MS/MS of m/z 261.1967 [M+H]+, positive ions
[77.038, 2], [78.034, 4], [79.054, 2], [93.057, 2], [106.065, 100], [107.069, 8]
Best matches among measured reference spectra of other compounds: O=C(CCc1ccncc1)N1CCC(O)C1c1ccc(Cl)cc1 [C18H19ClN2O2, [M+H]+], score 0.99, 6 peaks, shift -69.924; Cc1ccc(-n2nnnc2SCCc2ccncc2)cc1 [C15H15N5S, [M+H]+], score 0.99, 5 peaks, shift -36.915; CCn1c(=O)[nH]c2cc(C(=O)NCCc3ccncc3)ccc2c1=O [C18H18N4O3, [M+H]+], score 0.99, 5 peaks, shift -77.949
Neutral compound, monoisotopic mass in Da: 260.1889
Write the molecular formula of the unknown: C16H24N2O
What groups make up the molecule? amide; pyridine
Canonical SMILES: O=C(CCC1CCCCC1)NCCc1cccnc1
Identified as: 3-cyclohexyl-N-[2-(pyridin-3-yl)ethyl]propanamide
MS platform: Bruker timsTOF Pro 2
CE: 40 eV
CCS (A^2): 168.0
